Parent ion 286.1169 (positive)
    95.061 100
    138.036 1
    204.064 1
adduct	[M+H]+
neutral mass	285.1089
candidate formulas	C15H18ClF2N (+0.1 ppm), C8H12FN9O2 (-0.6 ppm), C10H24ClN3S2 (-1.4 ppm), C13H14F3N3O (+2.5 ppm), C10H16ClN7O (-3.0 ppm); 29 CHNOPSFCl formulas within 10 ppm
formula	C13H14F3N3O
fragments	95.061 C5H7N2+
smiles	Cn1ccnc1CNc1ccc(F)cc1OCC(F)F
instrument	Bruker timsTOF Pro 2
collision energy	40 eV
ccs	156.3
